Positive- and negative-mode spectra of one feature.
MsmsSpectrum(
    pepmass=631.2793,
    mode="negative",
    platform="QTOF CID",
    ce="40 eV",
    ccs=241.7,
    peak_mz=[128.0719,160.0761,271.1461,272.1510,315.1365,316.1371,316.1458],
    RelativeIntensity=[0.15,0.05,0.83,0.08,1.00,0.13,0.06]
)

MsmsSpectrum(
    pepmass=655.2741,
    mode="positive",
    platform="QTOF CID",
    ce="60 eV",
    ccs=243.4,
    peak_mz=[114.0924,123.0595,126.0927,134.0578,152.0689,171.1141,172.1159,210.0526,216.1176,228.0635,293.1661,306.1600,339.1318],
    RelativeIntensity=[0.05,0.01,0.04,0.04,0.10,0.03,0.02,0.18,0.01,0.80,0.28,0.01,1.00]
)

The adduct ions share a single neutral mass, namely 316.1433 from 631.2793 as [2M-H]-; 316.1424 from 655.2741 as [2M+Na]+.
{"formula": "C17H20N2O4", "fragments": "from the [2M+Na]+ precursor, 339.1318 C17H20N2NaO4+; 228.0635 C11H11NNaO3+; 210.0526 C11H9NNaO2+; 152.0689 C6H11NNaO2+; 114.0924 C6H12NO+", "smiles": "O=C(O)CC1CCCN1C(=O)CN1C(=O)CCc2ccccc21", "name": "2-{1-[2-(2-oxo-1,2,3,4-tetrahydroquinolin-1-yl)acetyl]pyrrolidin-2-yl}acetic acid"}
